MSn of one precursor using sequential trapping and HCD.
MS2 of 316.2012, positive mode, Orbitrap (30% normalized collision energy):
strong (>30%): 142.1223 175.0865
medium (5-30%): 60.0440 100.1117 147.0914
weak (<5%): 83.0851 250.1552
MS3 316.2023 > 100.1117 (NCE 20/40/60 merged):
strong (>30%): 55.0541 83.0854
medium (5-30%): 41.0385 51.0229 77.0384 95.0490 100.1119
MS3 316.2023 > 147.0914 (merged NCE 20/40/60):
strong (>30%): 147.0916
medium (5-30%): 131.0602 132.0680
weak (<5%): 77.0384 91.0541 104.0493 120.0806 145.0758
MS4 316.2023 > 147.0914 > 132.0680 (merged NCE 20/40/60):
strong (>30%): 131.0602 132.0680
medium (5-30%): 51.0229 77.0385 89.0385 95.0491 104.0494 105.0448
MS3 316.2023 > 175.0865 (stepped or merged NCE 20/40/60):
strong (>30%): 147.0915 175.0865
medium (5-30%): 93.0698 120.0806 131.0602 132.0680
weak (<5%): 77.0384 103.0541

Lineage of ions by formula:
C18H26N3O2+ -(C12H12N2O2)-> C6H14N+
C18H26N3O2+ -(C9H15NO2)-> C9H11N2+ -(CH3)-> C8H8N2+
C18H26N3O2+ -(C8H15NO)-> C10H11N2O+
PRECURSOR_TYPE: [M+H]+. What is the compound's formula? C18H25N3O2. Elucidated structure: Cc1cc2c(cc1C)NC(CC(=O)NC1CCCCC1)C(=O)N2.
